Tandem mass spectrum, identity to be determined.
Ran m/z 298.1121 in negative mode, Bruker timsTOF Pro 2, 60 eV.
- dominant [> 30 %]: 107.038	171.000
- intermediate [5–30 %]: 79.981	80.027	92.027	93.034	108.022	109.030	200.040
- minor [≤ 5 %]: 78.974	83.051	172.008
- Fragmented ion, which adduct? [M-H]-
- Mass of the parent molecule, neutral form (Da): 299.1191
- Key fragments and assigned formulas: 171.000 C6H5NO3S-; 93.034 C6H5O-; 92.027 C6H4O-
- What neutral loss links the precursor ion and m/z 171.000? C8H15O
- Write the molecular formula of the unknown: C14H21NO4S
- rdbe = 5
- What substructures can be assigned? alcohol; sulfonamide; benzene ring
- Best-matching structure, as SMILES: CCOc1cccc(S(=O)(=O)NCC2CCCC2O)c1
- What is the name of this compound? 3-ethoxy-N-{[(1R,2S)-2-hydroxycyclopentyl]methyl}benzene-1-sulfonamide
